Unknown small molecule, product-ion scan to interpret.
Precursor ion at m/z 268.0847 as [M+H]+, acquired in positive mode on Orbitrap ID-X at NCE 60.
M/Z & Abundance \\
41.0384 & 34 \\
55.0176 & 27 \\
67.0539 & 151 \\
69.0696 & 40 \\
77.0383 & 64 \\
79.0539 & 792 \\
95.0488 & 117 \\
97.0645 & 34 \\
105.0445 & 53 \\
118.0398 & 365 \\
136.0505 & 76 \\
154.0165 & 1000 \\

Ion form [M+H]+; neutral M computed as 268.0847 - 1.0073 = 267.0774.
Elemental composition C12H14ClN3O2 (-0.1 ppm, RDBE 7), picked from 12 formulas within 5 ppm.
Fragment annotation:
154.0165 C6H5ClN3+, loss of C6H10O2
118.0398 C6H4N3+, loss of C6H11ClO2
97.0645 C6H9O+, loss of C6H6ClN3O
95.0488 C6H7O+, loss of C6H8ClN3O
79.0539 C6H7+, loss of C6H8ClN3O2
77.0383 C6H5+, loss of C6H10ClN3O2
69.0696 C5H9+, loss of C7H6ClN3O2
67.0539 C5H7+, loss of C7H8ClN3O2
41.0384 C3H5+, loss of C9H10ClN3O2
Possible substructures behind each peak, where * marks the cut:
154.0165 *n1ccc2c(Cl)ncnc21
118.0398 *c1ncnc2c1ccn2*
Spectrum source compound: OCC1CC(n2ccc3c(Cl)ncnc32)CC1O, C12H14ClN3O2.
Isomers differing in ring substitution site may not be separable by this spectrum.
